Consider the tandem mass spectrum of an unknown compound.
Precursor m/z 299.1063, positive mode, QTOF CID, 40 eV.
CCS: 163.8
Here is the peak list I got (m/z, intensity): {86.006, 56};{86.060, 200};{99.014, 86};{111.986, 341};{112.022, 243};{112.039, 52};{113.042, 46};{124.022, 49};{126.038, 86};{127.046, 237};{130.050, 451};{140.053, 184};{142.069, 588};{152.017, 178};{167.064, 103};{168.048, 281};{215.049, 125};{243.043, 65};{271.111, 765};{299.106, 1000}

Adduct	[M+H]+
Neutral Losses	CO (carbon monoxide) to 271.111
Formula	C13H18N2O4S
Groups	carboxylic acid, amide, morpholine, thiazole
Smiles	CC(C)(C)c1ncsc1C(=O)N1CCOC(C(=O)O)C1
